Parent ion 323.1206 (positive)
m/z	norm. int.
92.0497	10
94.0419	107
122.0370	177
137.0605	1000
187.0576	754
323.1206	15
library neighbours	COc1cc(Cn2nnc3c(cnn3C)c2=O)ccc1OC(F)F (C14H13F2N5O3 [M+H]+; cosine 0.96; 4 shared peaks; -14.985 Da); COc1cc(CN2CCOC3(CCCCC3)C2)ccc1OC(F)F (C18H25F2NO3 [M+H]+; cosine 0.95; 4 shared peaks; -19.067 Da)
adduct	[M+H]+
formula	C16H16F2N2O3
fragments	187.0576 C9H9F2O2+; 94.0419 C6H6O+
smiles	COc1cc(CNC(=O)c2cccc(C)n2)ccc1OC(F)F
instrument	Bruker timsTOF Pro 2
collision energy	20/40/60 eV combined
ccs	181.8
